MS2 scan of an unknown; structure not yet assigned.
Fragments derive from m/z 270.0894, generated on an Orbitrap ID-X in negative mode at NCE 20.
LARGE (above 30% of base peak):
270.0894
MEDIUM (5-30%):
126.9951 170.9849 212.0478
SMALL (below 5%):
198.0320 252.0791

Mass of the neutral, [M-H]- basis: 270.0894 + 1.0073 = 271.0967 Da
Elemental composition C13H18ClNO3 (-3.1 ppm, RDBE 5), picked from 11 formulas within 5 ppm.
Top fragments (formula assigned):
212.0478 C10H11ClNO2-, loss of C3H6O
126.9951 C6H4ClO-, loss of C7H13NO2
Likely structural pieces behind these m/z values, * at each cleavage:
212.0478 *CN(CC)C(=O)c1cc(Cl)ccc1O
126.9951 *c1cc(Cl)ccc1O
ID: CCN(CC(C)(C)O)C(=O)c1cc(Cl)ccc1O  FORMULA: C13H18ClNO3
